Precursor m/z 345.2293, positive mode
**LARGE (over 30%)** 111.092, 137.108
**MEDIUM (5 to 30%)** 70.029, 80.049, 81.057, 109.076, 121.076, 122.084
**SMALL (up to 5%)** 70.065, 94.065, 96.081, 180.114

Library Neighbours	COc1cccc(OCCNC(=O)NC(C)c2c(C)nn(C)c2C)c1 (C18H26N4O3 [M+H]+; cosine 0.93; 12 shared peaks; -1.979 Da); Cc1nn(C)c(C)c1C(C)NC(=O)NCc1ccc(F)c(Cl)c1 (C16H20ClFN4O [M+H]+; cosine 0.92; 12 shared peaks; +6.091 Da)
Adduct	[M+H]+
Formula	C19H28N4O2
Fragments	137.108 C8H13N2+, 122.084 C7H10N2+, 111.092 C6H11N2+
Rdbe	8
Smiles	Cc1cccc(OCC(C)NC(=O)NC(C)c2c(C)nn(C)c2C)c1
Name	1-[1-(3-methylphenoxy)propan-2-yl]-3-[1-(1,3,5-trimethyl-1H-pyrazol-4-yl)ethyl]urea
Instrument	Bruker timsTOF Pro 2
Collision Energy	60 eV
Ccs	178.8
